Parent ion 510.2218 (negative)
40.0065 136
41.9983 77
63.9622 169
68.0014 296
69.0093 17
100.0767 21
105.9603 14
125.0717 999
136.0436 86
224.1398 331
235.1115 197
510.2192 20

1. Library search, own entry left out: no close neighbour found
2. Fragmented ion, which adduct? [M-H]-
3. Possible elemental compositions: C15H30F5N9O5 (+0.1 ppm), C29H35FNO4P (+0.6 ppm), C23H37N5O4S2 (+0.7 ppm), C25H38ClF4NOS (-1.6 ppm), C23H37F3NO6P (-3.9 ppm); 134 CHNOPSFCl formulas within 5 ppm
4. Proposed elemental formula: C23H37N5O4S2
5. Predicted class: Benzenoids > Benzene and substituted derivatives
6. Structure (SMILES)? CCNCCS(=O)(=O)NCC1(c2ccccc2)SC(NC(=O)C(C)(C)C)=NN1C(=O)C(C)(C)C
7. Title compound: Litronesib
8. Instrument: Orbitrap ID-X, MSn scans merged into one pseudo-MS2
9. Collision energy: merged NCE 20/30/40/60
